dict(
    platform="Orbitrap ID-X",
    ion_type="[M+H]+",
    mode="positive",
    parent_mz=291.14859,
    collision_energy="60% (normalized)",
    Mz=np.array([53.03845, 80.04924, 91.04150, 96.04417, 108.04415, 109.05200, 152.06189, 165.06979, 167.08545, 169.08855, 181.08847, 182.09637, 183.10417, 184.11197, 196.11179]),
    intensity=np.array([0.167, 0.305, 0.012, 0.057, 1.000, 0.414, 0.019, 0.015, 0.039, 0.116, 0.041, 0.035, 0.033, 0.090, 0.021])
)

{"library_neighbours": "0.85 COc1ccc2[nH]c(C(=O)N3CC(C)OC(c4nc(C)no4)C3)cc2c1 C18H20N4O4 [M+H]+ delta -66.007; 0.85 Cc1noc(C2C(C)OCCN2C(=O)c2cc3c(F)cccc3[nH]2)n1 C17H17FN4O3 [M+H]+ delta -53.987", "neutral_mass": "290.1419", "candidate_formulas": "C11H22N4O3S (+0.2 ppm), C9H16F2N8O (-0.7 ppm), C19H18N2O (-2.1 ppm), C14H18F4N2 (+2.4 ppm); 9 CHNOPSFCl formulas within 5 ppm", "formula": "C19H18N2O", "fragments": "184.11197 C13H14N+; 169.08855 C12H11N+; 109.05200 C6H7NO+; 108.04415 C6H6NO+; 80.04924 C5H6N+", "smiles": "Cc1ccc(-c2ccccc2)cc1NCc1ccc(=O)[nH]c1"}
